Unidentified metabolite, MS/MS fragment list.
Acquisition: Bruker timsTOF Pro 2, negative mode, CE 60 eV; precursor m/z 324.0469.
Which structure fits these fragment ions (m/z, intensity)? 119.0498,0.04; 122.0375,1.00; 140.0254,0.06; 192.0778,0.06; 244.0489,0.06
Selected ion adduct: [M-H]-. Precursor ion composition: C15H15ClNO3S-. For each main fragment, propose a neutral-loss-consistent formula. 140.0254 C7H7ClN-, 119.0498 C8H7O-. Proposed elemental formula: C15H16ClNO3S. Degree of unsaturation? 8. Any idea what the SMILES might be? c1c(Cl)ccc(C)c1NS(=O)(=O)c1cc(C)ccc1OC.
